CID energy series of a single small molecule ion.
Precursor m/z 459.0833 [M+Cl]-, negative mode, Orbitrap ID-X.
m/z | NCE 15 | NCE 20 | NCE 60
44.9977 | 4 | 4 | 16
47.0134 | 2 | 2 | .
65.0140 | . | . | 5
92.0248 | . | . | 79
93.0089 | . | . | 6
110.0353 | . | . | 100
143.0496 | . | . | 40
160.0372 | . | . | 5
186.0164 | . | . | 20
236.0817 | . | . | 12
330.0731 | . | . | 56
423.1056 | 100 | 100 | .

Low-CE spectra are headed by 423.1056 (C22H14F3N4O2-); high-CE spectra are headed by 110.0353 (C4H4N3O-).
- Exercise: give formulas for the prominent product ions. 423.1056 C22H14F3N4O2-, 143.0496 C10H7O-, 110.0353 C4H4N3O-, 92.0248 C4H2N3-
- Formula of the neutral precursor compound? C22H15F3N4O2
- Write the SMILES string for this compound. Nc1nccc(Oc2ccc3c(C(=O)Nc4cccc(C(F)(F)F)c4)cccc3c2)n1
